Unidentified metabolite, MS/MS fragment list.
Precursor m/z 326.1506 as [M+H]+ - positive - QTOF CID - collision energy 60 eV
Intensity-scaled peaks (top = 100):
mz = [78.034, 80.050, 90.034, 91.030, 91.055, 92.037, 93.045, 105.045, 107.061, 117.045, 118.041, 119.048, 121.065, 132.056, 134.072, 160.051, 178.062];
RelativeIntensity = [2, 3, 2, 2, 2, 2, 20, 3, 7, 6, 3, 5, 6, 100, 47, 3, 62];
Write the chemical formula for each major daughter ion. 178.062 C8H8N3O2+; 134.072 C7H8N3+; 132.056 C7H6N3+; 121.065 C8H9O+; 119.048 C8H7O+; 118.041 C6H4N3+; 117.045 C7H5N2+
What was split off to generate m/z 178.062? C10H12O
Identify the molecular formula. C18H19N3O3
Assigned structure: O=C(OCC(C)c1ccc(OC)cc1)c1cnc2c(c1)ncn2C
